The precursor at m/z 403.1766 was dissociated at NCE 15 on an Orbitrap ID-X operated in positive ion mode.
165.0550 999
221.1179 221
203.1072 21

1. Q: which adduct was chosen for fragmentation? [M+H]+
2. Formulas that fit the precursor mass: C23H22N4O3 (+0.3 ppm), C17H23N8O2P (+2.9 ppm), C22H26O7 (+3.7 ppm), C12H24F2N6O7 (+4.6 ppm); 63 CHNOPSFCl formulas within 5 ppm
3. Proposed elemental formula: C22H26O7
4. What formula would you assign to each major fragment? 221.1179 C13H17O3+; 165.0550 C9H9O3+
5. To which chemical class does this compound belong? Organoheterocyclic compounds / Azaphilones
6. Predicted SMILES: CCCC1=CC2=C(CO1)C(=O)C(C)(O)C(OC(=O)c1c(C)cc(OC)cc1O)C2
